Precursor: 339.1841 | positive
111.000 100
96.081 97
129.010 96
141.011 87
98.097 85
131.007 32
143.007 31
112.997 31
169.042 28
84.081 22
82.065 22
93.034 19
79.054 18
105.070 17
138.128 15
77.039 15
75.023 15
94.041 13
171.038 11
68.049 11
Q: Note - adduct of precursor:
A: [M+H]+
Q: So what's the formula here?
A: C18H27ClN2O2
Q: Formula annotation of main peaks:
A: 169.042 C9H10ClO+, 129.010 C6H6ClO+, 111.000 C6H4Cl+, 98.097 C6H12N+, 96.081 C6H10N+
Q: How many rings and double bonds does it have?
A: 6
Q: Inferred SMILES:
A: C1CN(C(=O)C(C)(C)Oc2cccc(Cl)c2)CCCC1N(C)C
Q: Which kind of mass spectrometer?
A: Bruker timsTOF Pro 2
Q: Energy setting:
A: 60 eV
Q: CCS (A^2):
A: 174.9
